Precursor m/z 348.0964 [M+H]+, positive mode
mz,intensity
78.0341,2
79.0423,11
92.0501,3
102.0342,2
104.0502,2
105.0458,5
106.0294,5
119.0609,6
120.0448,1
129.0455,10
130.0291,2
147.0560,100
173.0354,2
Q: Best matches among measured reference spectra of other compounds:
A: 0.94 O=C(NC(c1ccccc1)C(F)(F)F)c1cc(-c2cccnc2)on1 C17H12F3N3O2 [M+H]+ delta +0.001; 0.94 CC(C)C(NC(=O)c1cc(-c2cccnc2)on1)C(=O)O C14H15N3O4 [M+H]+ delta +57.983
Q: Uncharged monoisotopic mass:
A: 347.0882
Q: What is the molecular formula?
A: C17H12F3N3O2
Q: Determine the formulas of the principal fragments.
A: 119.0609 C7H7N2+
Q: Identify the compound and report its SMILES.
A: Cc1cc(NC(=O)c2cc(-c3cccnc3)on2)cc(C(F)(F)F)c1
Q: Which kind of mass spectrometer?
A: Bruker timsTOF Pro 2
Q: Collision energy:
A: 40 eV
Q: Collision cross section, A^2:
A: 195.1
